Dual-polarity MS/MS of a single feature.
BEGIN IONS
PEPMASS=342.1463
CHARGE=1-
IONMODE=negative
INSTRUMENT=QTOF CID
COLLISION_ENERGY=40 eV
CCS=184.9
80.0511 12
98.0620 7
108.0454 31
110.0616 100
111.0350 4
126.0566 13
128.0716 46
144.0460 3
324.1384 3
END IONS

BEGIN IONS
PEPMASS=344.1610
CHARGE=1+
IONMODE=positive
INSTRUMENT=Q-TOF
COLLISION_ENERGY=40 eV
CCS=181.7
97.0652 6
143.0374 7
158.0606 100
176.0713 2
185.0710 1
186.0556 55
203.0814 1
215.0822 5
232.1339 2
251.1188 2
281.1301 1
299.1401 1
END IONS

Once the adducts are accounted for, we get 343.1536 from 342.1463 as [M-H]-, 343.1537 from 344.1610 as [M+H]+.
formula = C18H21N3O4
fragments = from the [M+H]+ precursor, 215.0822 C12H11N2O2+, 186.0556 C11H8NO2+, 158.0606 C10H8NO+, 143.0374 C9H5NO+, 97.0652 C6H9O+
smiles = COc1nc(C(=O)NCC2(C(N)=O)CCOCC2)cc2ccccc12
name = N-[(4-carbamoyloxan-4-yl)methyl]-1-methoxyisoquinoline-3-carboxamide
